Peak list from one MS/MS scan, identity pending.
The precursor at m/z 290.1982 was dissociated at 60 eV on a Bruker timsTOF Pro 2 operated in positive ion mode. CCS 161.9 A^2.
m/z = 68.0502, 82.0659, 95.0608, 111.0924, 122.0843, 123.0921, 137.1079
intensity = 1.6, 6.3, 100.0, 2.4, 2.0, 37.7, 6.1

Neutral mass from [M+H]+: 290.1982 - 1.0073 = 289.1909 Da.
Only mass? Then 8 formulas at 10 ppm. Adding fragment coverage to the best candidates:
C12H24FN5O2 -1.7 ppm, 95%
C15H23N5O +2.3 ppm, 95%
C13H28N3O2P -3.4 ppm, 95%
C12H27N5OS -9.4 ppm, 95%
Equal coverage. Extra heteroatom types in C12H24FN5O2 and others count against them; C15H23N5O stands (+2.3 ppm, RDBE 7).
Interpretation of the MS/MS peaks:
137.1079 C8H13N2+, loss of C7H11N3O
123.0921 C7H11N2+, loss of C8H13N3O
95.0608 C5H7N2+, loss of C10H17N3O
82.0659 C5H8N+, loss of C10H16N4O
Fragment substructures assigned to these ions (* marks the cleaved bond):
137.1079 *CCc1c(C)nn(C)c1C
123.0921 *Cc1c(C)nn(C)c1C
95.0608 *Cc1cnn(C)c1
We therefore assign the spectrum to Cc1nn(C)c(C)c1CCC(=O)N(C)Cc1cnn(C)c1, a compound of formula C15H23N5O.
